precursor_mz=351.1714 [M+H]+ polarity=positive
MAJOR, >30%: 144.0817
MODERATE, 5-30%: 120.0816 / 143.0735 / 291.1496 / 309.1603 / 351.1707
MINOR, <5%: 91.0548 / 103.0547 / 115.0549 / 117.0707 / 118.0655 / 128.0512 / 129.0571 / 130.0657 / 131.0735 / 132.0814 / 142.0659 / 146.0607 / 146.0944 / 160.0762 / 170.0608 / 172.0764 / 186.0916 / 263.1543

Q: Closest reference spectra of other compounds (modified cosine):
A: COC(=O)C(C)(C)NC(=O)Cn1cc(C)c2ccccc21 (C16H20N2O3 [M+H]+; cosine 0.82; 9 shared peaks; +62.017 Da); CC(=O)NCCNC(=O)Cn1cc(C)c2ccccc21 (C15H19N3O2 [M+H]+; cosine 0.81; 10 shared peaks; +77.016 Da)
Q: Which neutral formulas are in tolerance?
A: C21H22N2O3 (+3.1 ppm), C8H25Cl2FN10 (+4.7 ppm), C15H23N6O2P (+6.0 ppm), C16H22F4N2O2 (+6.8 ppm), C8H22ClF3N10 (-8.1 ppm); 55 CHNOPSFCl formulas within 10 ppm
Q: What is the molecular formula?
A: C21H22N2O3
Q: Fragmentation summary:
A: 309.1603 C19H21N2O2+, 291.1496 C19H19N2O+, 144.0817 C10H10N+
Q: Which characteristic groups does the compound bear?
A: ester; amide; benzene ring; indole
Q: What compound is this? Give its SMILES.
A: c1cc(CCOC(C)=O)cc(NC(=O)Cc2c[nH]c3cccc(C)c23)c1
Q: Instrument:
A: Bruker timsTOF Pro 2
Q: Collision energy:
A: 20/40/60 eV combined
Q: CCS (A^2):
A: 182.5
